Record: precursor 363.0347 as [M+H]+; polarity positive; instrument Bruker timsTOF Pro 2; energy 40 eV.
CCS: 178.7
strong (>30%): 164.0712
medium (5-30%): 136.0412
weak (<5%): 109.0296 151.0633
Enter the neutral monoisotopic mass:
362.0266
Which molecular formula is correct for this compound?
C16H15BrN2O3
Fragment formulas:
164.0712 C9H10NO2+, 136.0412 C7H6NO2+
Deduced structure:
O=C(CNc1cccc2c1OCCO2)Nc1ccc(Br)cc1
Putative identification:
N-(4-bromophenyl)-2-[(2,3-dihydro-1,4-benzodioxin-5-yl)amino]acetamide
